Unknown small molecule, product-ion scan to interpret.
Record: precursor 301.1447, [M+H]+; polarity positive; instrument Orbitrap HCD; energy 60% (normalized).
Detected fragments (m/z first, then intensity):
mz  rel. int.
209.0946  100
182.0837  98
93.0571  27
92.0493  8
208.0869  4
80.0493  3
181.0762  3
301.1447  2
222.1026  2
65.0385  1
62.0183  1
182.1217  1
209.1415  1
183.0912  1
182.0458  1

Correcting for [M+H]+, the parent compound comes out at 301.1447 - 1.0073 = 300.1374 Da.
My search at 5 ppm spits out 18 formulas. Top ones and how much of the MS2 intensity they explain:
C19H16N4 -0.2 ppm, 99%
C9H14F2N10 +1.1 ppm, 99%
C16H17FN4O -4.1 ppm, 99%
Result: C19H16N4 (-0.2 ppm, RDBE 14). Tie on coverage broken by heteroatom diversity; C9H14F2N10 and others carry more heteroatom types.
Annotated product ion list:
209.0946 C13H11N3+, loss of C6H6N
208.0869 C13H10N3+, loss of C6H7N
182.0837 C12H10N2+, loss of C7H7N2
93.0571 C6H7N+, loss of C13H10N3
92.0493 C6H6N+, loss of C13H11N3
The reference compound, c1cncc(CNc2cccc(-c3nc4ccccc4[nH]3)c2)c1, has the formula C19H16N4.
